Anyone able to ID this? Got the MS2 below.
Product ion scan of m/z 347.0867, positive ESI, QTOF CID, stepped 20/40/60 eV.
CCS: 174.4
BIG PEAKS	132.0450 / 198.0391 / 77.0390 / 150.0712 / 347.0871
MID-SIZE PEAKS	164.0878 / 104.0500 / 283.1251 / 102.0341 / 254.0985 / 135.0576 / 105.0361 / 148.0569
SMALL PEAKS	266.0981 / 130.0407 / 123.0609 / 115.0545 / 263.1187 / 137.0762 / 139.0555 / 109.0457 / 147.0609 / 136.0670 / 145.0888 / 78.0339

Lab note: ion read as [M+H]+, so M = 347.0867 - 1.0073 = 346.0794 Da.
Formula: C17H15FN2O3S, +2.0 ppm, RDBE 11 (one of 112 candidates at 10 ppm).
Working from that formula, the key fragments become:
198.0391 C9H9FNOS+, loss of C8H7NO2
150.0712 C9H9FN+, loss of C8H7NO3S
104.0500 C7H6N+, loss of C10H10FNO3S
102.0341 C7H4N+, loss of C10H12FNO3S
77.0390 C6H5+, loss of C11H11FN2O3S; phenyl
The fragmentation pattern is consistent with O=S(=O)(Cc1noc2ccccc12)N1CCc2cc(F)ccc2C1, formula C17H15FN2O3S.
